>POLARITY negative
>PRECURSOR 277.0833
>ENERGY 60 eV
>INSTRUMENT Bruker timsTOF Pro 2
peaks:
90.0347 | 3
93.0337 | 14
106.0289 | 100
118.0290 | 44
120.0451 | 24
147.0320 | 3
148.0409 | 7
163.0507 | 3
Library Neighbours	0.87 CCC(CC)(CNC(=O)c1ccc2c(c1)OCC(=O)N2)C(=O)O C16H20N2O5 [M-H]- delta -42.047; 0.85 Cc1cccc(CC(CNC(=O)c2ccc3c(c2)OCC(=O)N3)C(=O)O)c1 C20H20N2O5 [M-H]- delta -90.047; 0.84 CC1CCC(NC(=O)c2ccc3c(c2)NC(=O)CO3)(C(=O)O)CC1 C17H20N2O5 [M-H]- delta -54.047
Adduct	[M-H]-
Formula	C13H14N2O5
Smiles	O=C(O)CCCNC(=O)c1ccc2c(c1)OCC(=O)N2
Name	4-[(3-oxo-3,4-dihydro-2H-1,4-benzoxazin-7-yl)formamido]butanoic acid
